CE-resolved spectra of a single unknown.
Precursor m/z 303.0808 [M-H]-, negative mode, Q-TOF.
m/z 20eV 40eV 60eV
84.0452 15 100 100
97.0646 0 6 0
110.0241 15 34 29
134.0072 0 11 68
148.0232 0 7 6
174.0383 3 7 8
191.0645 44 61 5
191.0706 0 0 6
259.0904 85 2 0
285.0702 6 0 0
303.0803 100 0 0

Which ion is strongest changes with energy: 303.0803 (C15H15N2O3S-) at the low end, 84.0452 (C4H6NO-) at the high end.
1. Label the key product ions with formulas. 259.0904 C14H15N2OS-, 191.0645 C10H11N2S-, 134.0072 C7H4NS-, 110.0241 C5H4NO2-, 84.0452 C4H6NO-
2. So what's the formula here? C15H16N2O3S
3. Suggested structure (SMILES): O=C(O)C1CC1C(=O)NCCCc1nc2ccccc2s1
